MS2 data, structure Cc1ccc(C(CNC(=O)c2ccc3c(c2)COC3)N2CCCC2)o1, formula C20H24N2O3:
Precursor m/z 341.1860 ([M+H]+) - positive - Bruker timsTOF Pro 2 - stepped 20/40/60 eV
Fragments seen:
strong (>30%): 147.0447 [C9H7O2+] 270.1134 [C16H16NO3+] 119.0498 [C8H7O+] 91.0547 [C7H7+]
weak (<5%): 72.0809 [C4H10N+]
Collision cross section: 187.5
